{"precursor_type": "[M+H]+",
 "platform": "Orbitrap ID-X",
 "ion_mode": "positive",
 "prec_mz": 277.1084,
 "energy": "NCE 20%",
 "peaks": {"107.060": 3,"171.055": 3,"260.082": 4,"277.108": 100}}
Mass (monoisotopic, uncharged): 276.1011. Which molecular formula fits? C16H12N4O. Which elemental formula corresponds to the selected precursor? C16H13N4O+. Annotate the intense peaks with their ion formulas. 260.082 C16H10N3O+. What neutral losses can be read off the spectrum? H3N (ammonia) to 260.082. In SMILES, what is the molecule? O=c1c2[nH]c3ccccc3c2cnn1Cc1ccccn1.
